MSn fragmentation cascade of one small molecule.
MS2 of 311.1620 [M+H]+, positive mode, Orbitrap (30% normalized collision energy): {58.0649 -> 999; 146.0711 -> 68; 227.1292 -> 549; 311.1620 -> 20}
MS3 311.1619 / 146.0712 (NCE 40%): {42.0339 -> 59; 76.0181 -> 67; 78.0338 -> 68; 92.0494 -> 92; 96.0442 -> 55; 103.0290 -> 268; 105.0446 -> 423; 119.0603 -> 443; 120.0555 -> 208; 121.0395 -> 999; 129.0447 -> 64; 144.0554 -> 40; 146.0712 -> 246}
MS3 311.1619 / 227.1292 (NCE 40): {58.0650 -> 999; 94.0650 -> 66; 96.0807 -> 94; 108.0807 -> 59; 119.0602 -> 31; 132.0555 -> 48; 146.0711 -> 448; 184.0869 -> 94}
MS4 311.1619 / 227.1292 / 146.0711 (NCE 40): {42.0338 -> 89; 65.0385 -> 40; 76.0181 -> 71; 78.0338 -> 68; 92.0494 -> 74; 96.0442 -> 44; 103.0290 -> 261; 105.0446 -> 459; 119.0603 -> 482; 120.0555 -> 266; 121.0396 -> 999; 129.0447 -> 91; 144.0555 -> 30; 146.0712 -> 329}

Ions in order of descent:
C16H19N6O+, minus C8H11N3O gives C8H8N3+
C16H19N6O+, minus C3H4N2O gives C13H15N4+, minus C5H7N gives C8H8N3+
1. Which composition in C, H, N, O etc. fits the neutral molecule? C16H18N6O
2. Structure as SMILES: Cc1nnc(CN2CC3CN(c4ccc(C#N)cn4)CC3C2)o1
